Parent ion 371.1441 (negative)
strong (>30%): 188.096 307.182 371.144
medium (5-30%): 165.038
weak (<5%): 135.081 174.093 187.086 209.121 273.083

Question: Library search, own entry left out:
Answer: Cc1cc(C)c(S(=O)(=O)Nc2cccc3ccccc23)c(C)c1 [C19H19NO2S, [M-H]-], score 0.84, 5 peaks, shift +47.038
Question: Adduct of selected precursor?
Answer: [M-H]-
Question: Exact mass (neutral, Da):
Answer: 372.1508
Question: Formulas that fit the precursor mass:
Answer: C20H24N2O3S (+1.6 ppm), C14H27Cl2FN4O2 (+5.0 ppm), C20H24F4S (-5.7 ppm), C22H25ClO3 (+5.8 ppm), C17H25F5OS (-8.7 ppm); 97 CHNOPSFCl formulas within 10 ppm
Question: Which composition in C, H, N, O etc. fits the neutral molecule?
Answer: C20H24N2O3S
Question: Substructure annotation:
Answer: amide, aniline nitrogen, sulfonamide, benzene ring, pyrrolidine
Question: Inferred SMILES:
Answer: Cc1cc(C)c(S(=O)(=O)Nc2ccc(C(=O)N3CCCC3)cc2)c(C)c1
Question: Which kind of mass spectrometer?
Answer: Bruker timsTOF Pro 2
Question: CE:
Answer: 40 eV
Question: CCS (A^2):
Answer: 195.7
